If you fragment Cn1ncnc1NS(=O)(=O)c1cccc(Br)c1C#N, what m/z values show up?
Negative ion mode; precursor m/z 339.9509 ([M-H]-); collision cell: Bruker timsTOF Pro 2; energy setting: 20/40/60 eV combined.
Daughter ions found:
339.952 328 C10H7BrN5O2S-
275.989 999
248.978 130
232.958 25
219.951 786
141.033 42
140.024 162
78.918 173 Br-
